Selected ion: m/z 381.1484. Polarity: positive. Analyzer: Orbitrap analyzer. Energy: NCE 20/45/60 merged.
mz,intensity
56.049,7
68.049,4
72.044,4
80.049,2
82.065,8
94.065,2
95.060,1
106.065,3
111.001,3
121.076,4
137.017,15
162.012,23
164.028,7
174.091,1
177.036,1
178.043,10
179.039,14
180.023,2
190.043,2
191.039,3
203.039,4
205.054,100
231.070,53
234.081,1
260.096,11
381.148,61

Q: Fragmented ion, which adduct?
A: [M+H]+
Q: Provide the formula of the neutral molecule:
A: C19H20N6OS
Q: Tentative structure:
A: O=C(CN1CCN(c2ccnc(-c3nccs3)n2)CC1)Nc1ccccc1
